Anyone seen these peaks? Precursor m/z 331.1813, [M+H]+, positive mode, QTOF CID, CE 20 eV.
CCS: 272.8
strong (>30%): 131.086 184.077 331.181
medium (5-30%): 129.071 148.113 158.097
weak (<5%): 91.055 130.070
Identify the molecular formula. C22H22N2O. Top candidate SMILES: O=C(c1cc2c(C3CC3)cccc2[nH]1)N1CC(Cc2ccccc2)C1.
